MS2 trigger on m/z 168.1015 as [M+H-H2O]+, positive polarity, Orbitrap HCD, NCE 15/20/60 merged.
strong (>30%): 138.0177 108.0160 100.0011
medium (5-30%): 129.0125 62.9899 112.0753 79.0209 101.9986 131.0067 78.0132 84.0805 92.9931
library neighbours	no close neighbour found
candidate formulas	C9H15NO3 (-2.2 ppm)
formula	C9H15NO3
smiles	N1(C(=O)CC)CCCC(C(=O)O)C1
name	1-propionylpiperidine-3-carboxylic acid
